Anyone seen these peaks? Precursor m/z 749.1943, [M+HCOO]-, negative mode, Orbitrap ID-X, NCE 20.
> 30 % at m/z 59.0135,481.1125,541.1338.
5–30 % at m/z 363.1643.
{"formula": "C33H36O17", "class": "Flavonoid glycosides", "smiles": "COc1c(C2OCC(OC(C)=O)C(OC(C)=O)C2OC(C)=O)c(O)cc2oc(-c3ccc(OC4OC(CO)C(O)C(O)C4O)cc3)cc(=O)c12"}
